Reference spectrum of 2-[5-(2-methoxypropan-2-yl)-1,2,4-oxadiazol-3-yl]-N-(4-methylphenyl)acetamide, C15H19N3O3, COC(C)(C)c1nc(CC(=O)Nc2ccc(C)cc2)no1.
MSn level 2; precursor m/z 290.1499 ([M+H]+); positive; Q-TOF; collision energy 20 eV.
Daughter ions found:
# m/z | int | annotation
73.065 | 100 | C4H9O+
106.065 | 3 | C7H8N+
108.081 | 28 | C7H10N+
125.071 | 8 | C6H9N2O+
151.051 | 3 | C7H7N2O2+
173.071 | 5 | 
200.082 | 3 | C11H10N3O+
218.093 | 15 | C11H12N3O2+
230.129 | 12 | C13H16N3O+
240.113 | 19 | C14H14N3O+
258.124 | 29 | C14H16N3O2+
290.150 | 5 | C15H20N3O3+
Collision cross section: 173.6
